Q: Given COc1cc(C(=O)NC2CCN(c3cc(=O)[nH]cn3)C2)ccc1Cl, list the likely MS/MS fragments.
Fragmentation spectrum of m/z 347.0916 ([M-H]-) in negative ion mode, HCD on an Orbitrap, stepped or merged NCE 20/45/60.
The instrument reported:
41.9981: 18, 110.0356: 5, 122.0355: 2, 124.0512: 3, 126.9952: 4, 160.0510: 5, 162.0668: 19, 170.0009: 2, 184.0165: 4, 205.0725: 3, 347.0916: 100
